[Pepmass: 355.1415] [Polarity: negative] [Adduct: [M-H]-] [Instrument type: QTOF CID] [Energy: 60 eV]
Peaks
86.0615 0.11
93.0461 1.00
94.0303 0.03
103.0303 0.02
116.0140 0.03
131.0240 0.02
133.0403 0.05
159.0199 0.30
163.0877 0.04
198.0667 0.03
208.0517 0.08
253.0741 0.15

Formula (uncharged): C18H20N4O4. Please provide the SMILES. COC(=O)Nc1cccc(NC(=O)c2ccnc(NC(=O)C(C)C)c2)c1.
